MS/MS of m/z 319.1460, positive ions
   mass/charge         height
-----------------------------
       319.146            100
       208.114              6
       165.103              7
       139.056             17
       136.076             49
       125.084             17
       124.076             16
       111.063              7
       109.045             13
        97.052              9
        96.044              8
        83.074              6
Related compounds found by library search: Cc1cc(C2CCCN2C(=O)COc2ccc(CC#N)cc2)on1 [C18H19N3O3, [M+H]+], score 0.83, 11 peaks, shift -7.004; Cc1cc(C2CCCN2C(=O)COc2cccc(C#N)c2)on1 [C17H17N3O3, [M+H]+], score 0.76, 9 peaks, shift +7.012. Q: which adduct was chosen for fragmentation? [M+H]+. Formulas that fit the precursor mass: C10H19FN8OS (+0.2 ppm), C17H19FN2O3 (+2.4 ppm), C12H25F2O5P (-6.4 ppm), C10H16F2N8O2 (+7.2 ppm), C15H27O3PS (-9.8 ppm); 47 CHNOPSFCl formulas within 10 ppm. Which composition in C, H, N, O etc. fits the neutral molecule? C17H19FN2O3. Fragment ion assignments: 139.056 C8H8FO+; 125.084 C7H11NO+; 109.045 C7H6F+; 97.052 C5H7NO+; 96.044 C5H6NO+. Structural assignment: Cc1ccc(F)c(OCC(=O)N2CCCC2c2cc(C)no2)c1. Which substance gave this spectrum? 2-(2-fluoro-5-methylphenoxy)-1-[2-(3-methyl-1,2-oxazol-5-yl)pyrrolidin-1-yl]ethan-1-one. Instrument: Bruker timsTOF Pro 2. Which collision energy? stepped 20/40/60 eV. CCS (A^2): 174.8.
